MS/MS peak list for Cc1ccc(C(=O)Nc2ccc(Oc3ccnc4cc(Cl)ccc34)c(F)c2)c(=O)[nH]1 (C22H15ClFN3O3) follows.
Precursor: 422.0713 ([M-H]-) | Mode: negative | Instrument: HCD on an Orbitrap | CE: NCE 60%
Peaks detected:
mz_array: [66.0344,76.0187,104.0136,108.0449,125.0276,162.0109,178.0058,180.0214,203.0606,221.0712,238.0296,239.0374,260.0596,266.0243,267.0322,287.0389]
intensity_array: [12,21,22,49,100,63,29,8,7,13,10,30,7,13,6,6]
